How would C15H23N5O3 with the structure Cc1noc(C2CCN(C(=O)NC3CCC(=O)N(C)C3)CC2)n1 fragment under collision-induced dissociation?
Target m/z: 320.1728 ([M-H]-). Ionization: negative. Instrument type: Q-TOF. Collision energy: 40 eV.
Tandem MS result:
+++ [30-100%]: [166.098, 122.049, 96.046 [C5H6NO-]]
++ [5-30%]: [182.094, 182.088, 155.089, 153.066, 152.082, 127.088, 125.070, 109.041 [C5H5N2O-], 97.077, 97.043 [C4H5N2O-], 96.033, 95.025 [C4H3N2O-], 82.030 [C4H4NO-]]
+ [0-5%]: [182.098, 155.080, 112.077 [C6H10NO-], 80.051 [C5H6N-]]
CCS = 186.6
